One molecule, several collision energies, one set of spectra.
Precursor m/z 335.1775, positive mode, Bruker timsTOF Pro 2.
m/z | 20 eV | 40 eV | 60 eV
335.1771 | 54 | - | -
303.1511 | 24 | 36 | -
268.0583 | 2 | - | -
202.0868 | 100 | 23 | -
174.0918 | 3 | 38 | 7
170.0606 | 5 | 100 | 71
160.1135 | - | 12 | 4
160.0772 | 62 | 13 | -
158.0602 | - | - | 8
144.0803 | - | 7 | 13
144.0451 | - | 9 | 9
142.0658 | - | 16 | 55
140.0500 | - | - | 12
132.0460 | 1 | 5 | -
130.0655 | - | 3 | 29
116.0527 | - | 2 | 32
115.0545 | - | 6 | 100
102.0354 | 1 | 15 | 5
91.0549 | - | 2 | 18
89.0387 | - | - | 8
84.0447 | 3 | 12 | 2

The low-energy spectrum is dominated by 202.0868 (C12H12NO2+), the high-energy spectrum by 115.0545 (C9H7+).
Which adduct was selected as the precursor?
[M+H]+
Determine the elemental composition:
C18H23FN2O3
SMILES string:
COCCn1c(C(=O)N2CCCOC(CF)C2)cc2ccccc21
Name:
2-[2-(fluoromethyl)-1,4-oxazepane-4-carbonyl]-1-(2-methoxyethyl)-1H-indole
